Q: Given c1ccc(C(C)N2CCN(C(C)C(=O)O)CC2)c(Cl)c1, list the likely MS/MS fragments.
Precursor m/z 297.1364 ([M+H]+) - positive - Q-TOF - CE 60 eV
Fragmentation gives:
- short, up to 5%: 70.0655 [C4H8N+]; 83.0605 [C4H7N2+]; 84.0681 [C4H8N2+]; 85.0764 [C4H9N2+]
- medium, 5 to 30%: 84.0809 [C5H10N+]; 102.0467 [C8H6+]; 113.1079 [C6H13N2+]; 139.0309 [C8H8Cl+]
- tall, over 30%: 77.0389 [C6H5+]; 103.0546 [C8H7+]
